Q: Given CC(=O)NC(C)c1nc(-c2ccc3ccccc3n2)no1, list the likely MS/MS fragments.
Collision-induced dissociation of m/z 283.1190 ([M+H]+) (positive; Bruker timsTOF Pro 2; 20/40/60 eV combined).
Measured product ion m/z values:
77.039 4
86.060 5
87.055 4
101.039 11
128.050 100
155.061 52
170.072 42
171.071 7
198.067 76
224.082 8
241.109 81
283.119 85
CCS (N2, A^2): 166.2
